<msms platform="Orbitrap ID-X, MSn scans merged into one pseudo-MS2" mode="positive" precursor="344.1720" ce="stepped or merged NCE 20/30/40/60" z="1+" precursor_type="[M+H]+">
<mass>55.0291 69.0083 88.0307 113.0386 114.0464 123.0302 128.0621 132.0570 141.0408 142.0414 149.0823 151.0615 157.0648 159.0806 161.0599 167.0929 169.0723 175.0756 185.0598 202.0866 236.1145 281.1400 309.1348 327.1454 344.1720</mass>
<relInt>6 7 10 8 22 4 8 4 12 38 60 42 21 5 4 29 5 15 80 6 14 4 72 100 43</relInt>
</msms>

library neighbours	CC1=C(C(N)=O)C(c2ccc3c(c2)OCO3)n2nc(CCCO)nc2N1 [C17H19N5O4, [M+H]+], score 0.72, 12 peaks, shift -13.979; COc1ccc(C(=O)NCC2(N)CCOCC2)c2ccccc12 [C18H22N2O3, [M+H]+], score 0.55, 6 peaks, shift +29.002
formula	C17H21N5O3
fragments	327.1454 C17H19N4O3+, 309.1348 C17H17N4O2+, 236.1145 C10H14N5O2+, 185.0598 C12H9O2+, 157.0648 C11H9O+, 151.0615 C6H7N4O+, 149.0823 C7H9N4+, 88.0307 C7H4+
smiles	COc1ccc(C2C(C(N)=O)=C(C)Nc3nc(CCCO)nn32)cc1
